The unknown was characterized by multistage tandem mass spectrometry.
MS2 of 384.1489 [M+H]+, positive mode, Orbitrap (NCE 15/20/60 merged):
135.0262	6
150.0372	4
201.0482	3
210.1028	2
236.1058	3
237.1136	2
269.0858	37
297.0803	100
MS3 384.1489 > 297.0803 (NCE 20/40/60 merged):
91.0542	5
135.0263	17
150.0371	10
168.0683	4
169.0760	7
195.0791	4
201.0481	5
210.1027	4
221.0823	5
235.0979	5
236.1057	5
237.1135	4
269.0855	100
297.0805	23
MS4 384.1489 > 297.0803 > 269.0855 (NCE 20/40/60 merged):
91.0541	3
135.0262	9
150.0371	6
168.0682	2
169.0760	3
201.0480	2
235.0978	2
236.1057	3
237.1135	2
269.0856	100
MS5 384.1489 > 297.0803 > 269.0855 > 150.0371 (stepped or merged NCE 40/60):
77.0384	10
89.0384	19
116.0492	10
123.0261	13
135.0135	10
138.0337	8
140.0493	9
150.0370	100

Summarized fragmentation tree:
C19H22N5O2S+ -(C4H9NO)-> C15H13N4OS+ -(CO)-> C14H13N4S+
1. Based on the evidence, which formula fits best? C19H21N5O2S
2. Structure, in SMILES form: Cc1ccc(-n2ncc3c(C)nnc(SCC(=O)N4CCOCC4)c32)cc1
